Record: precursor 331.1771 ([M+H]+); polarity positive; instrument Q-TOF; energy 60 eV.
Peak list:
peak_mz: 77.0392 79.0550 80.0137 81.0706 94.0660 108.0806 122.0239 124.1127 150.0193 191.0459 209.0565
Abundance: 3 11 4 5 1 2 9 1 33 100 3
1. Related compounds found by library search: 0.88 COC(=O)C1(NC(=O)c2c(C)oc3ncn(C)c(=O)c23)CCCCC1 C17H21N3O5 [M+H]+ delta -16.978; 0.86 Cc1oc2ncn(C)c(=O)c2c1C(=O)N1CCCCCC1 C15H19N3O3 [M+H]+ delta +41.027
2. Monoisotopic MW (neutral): 330.1692
3. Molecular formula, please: C17H22N4O3
4. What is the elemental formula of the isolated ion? C17H23N4O3+
5. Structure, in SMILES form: Cc1oc2ncn(C)c(=O)c2c1C(=O)N1CCC12CCN(C)CC2
